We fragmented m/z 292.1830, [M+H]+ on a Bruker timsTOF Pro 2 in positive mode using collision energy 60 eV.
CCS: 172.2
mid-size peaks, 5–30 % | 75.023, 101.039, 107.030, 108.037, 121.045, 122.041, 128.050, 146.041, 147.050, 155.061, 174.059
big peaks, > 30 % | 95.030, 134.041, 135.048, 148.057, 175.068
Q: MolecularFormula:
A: C16H22FN3O
Q: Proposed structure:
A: CCC(CC)(CO)NCc1ccn(-c2cccc(F)c2)n1
Q: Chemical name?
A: 2-ethyl-2-({[1-(3-fluorophenyl)-1H-pyrazol-3-yl]methyl}amino)butan-1-ol
